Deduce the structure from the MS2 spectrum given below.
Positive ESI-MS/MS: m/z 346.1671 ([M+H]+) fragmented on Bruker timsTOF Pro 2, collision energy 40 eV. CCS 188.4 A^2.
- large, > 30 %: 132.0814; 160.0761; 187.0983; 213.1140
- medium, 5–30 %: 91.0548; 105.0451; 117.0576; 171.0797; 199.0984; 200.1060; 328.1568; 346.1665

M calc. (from [M+H]+): 346.1671 - 1.0073 = 345.1598 Da
46 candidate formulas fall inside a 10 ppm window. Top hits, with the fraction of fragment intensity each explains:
C17H20FN5O2 -0.8 ppm, 100%
C20H19N5O +2.5 ppm, 100%
C12H23N7O3S +4.4 ppm, 63%
C15H19F4N5 +6.3 ppm, 62%
C17H23N5OS -7.3 ppm, 94%
Tied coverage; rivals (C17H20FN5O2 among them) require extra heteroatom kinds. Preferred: C20H19N5O, +2.5 ppm, RDBE 14.
Fragment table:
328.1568 C20H18N5+, loss of water (H2O)
213.1140 C12H13N4+, loss of C8H7NO
199.0984 C11H11N4+, loss of C9H9NO
187.0983 C10H11N4+, loss of C10H9NO
160.0761 C10H10NO+, loss of C10H10N4
132.0814 C9H10N+, loss of C11H10N4O
117.0576 C8H7N+, loss of C12H13N4O
105.0451 C6H5N2+, loss of C14H15N3O
91.0548 C7H7+, loss of C13H13N5O; benzyl/tropylium
Q: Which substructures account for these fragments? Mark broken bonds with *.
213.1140 *CCNc1cc(C)nc(-c2ccncc2)n1
199.0984 *CNc1cc(C)nc(-c2ccncc2)n1
187.0983 *Nc1cc(C)nc(-c2ccncc2)n1
160.0761 *CCN1C(=O)Cc2ccccc21
Best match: Cc1cc(NCCN2C(=O)Cc3ccccc32)nc(-c2ccncc2)n1 [C20H19N5O]
Similar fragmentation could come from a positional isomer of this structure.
